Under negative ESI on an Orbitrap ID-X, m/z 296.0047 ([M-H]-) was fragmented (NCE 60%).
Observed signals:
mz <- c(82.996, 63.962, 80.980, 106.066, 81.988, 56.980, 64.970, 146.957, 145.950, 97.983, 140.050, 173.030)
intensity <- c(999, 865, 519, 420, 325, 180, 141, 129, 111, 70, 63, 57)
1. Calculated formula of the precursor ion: C12H10NO4S2-
2. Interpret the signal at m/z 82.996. C4H3S-
3. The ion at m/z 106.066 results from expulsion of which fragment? C5H2O4S2
4. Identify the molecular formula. C12H11NO4S2
5. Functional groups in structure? carboxylic acid, aniline nitrogen, sulfonamide, benzene ring, thiophene
6. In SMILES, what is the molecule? CN(c1ccccc1)S(=O)(=O)c1csc(C(=O)O)c1
